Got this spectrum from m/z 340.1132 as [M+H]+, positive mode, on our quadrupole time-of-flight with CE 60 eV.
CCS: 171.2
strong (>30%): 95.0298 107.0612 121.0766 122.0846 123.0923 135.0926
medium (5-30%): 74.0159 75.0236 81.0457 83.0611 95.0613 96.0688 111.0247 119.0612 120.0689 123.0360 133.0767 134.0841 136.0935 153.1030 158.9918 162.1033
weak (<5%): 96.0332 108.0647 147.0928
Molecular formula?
C15H18FN3O3S
Structure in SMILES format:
Cn1ccnc1C1OCCC1CNS(=O)(=O)c1ccccc1F
